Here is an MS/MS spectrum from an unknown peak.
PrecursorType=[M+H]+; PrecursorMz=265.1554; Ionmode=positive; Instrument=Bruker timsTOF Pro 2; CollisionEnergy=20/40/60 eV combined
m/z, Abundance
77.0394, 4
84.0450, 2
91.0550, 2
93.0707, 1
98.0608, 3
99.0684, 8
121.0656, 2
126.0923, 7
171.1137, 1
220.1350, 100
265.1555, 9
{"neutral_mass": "264.1474", "precursor_ion": "C14H21N2O3+", "fragments": "220.1350 C13H18NO2+; 126.0923 C7H12NO+; 99.0684 C5H9NO+", "neutral_losses": "CH3NO (formamide (or NH3 + CO)) to 220.1350", "diagnostic_ions": "77.0394 = phenyl", "formula": "C14H20N2O3", "rdbe": "6", "groups": "amide; tertiary amine; benzene ring; morpholine", "smiles": "CC1OCCN(CCOc2ccccc2)C1C(N)=O"}
